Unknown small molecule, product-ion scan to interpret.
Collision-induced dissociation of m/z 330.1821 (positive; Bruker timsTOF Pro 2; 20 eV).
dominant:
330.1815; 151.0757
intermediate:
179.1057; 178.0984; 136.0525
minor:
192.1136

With [M+H]+ as the ion type, we get M = 330.1821 - 1.0073 = 329.1748.
Mass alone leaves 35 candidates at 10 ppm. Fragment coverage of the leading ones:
C11H23N9OS +0.6 ppm, 100%
C15H24FN3O4 -0.8 ppm, 100%
C16H28NO4P -2.3 ppm, 100%
C18H23N3O3 +2.7 ppm, 100%
C17H28ClNO3 -2.9 ppm, 100%
Fragment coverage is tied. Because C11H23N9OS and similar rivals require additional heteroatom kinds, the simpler C18H23N3O3 is chosen (+2.7 ppm; RDBE 9).
Candidate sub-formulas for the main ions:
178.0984 C9H12N3O+, loss of C9H12O2
151.0757 C9H11O2+, loss of C9H13N3O
Substructures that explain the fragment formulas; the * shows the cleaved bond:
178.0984 *Nc1ccc(N2CCOCC2)cn1
151.0757 *Cc1cccc(OC)c1OC
Our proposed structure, COc1cccc(CNc2ccc(N3CCOCC3)cn2)c1OC, matches the formula C18H23N3O3.
